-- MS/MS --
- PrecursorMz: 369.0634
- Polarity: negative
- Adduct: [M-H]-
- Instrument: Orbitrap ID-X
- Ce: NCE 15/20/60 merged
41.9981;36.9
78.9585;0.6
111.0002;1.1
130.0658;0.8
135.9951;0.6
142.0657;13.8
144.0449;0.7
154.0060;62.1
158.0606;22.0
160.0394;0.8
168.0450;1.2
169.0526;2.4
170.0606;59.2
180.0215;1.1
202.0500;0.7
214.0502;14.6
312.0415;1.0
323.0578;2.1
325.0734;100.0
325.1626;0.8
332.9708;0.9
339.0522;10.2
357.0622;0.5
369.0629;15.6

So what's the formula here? C19H15ClN2O4
Which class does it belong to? Benzene and substituted derivatives / Benzoic acids and derivatives
Structure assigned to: rebamipide
Structure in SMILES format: O=C(NC(Cc1cc(=O)[nH]c2ccccc12)C(=O)O)c1ccc(Cl)cc1
